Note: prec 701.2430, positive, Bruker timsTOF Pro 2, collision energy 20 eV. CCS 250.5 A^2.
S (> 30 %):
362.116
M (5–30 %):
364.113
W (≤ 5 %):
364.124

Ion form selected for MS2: [2M+Na]+
Give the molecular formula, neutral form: C15H21N3O4S
Precursor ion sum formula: C30H42N6NaO8S2+
